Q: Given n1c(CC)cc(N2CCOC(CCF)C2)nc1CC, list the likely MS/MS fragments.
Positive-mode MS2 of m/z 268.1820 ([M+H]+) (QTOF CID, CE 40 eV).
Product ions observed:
Large (> 30 %): 248.1763 / 268.1826 | Medium (5–30 %): 137.1060 / 151.1203 / 164.1191 / 176.1188 / 178.1345 / 194.1296 / 206.1293 / 253.1588 | Small (≤ 5 %): 122.0843 / 123.0913 / 136.0992 / 149.0952 / 158.0979 / 162.1031 / 192.1498
Ion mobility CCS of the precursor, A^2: 166.1
